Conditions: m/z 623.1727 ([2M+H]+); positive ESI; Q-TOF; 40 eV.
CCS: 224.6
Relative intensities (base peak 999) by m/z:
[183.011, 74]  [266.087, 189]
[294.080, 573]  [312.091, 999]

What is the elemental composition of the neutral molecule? C14H17NO5S
Product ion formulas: 312.091 C14H18NO5S+; 294.080 C14H16NO4S+; 183.011 C8H7O3S+
Proposed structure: CS(=O)(=O)c1cccc(C(=O)N2CCCC(C(=O)O)C2)c1
